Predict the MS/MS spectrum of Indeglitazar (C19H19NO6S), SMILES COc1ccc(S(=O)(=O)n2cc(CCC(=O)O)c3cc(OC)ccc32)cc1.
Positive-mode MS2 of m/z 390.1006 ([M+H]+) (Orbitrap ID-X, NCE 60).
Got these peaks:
92.0255 (31); 95.0489 (100); 123.0439 (60); 125.0596 (86); 160.0758 (50); 171.0112 (22); 174.0916 (26).
